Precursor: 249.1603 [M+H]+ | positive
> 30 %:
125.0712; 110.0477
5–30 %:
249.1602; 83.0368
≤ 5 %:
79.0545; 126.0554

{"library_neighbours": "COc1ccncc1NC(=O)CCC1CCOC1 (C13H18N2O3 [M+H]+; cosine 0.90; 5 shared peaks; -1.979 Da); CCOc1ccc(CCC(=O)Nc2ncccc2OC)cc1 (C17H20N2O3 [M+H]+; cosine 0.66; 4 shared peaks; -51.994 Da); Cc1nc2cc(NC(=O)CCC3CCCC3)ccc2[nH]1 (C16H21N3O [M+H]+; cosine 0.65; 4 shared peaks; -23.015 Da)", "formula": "C14H20N2O2", "fragments": "125.0712 C6H9N2O+, 110.0477 C5H6N2O+, 83.0368 C4H5NO+, 79.0545 C6H7+", "smiles": "COc1ccncc1NC(=O)CCC1CCCC1", "name": "3-cyclopentyl-N-(4-methoxypyridin-3-yl)propanamide", "instrument": "Bruker timsTOF Pro 2", "collision_energy": "40 eV", "ccs": "166.7"}
